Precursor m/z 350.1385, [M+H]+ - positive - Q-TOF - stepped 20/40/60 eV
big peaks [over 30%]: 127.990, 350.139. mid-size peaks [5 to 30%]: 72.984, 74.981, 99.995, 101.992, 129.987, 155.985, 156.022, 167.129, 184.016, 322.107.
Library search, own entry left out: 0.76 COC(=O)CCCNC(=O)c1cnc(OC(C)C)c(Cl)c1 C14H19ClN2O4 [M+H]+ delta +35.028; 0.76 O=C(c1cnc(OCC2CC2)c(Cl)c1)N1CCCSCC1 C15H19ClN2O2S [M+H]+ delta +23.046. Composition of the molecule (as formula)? C16H20ClN5O2. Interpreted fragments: 322.107 C14H17ClN5O2+, 184.016 C8H7ClNO2+, 167.129 C8H15N4+, 156.022 C7H7ClNO+, 155.985 C6H3ClNO2+, 127.990 C5H3ClNO+, 99.995 C4H3ClN+. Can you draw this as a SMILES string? C1CC(c2nncn2C)CCN1C(=O)c1nc(OCC)ccc1Cl. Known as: 3-chloro-6-ethoxy-2-[4-(4-methyl-4H-1,2,4-triazol-3-yl)piperidine-1-carbonyl]pyridine.
